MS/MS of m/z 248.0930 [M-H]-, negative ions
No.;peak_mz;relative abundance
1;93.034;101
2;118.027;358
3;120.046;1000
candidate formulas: C13H15NO4 (+0.7 ppm), C11H17F2NOS (+1.5 ppm), C8H16ClN5O2 (+4.1 ppm), C7H16N5O3P (+4.8 ppm), C8H15F4NO3 (+5.9 ppm); 10 CHNOPSFCl formulas within 10 ppm
formula: C13H15NO4
fragments: 120.046 C7H6NO-, 93.034 C6H5O-
smiles: c1cc(C(NC(=O)C2CC2)C(=O)O)ccc1OC
instrument: Bruker timsTOF Pro 2
collision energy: 60 eV
ccs: 247.7
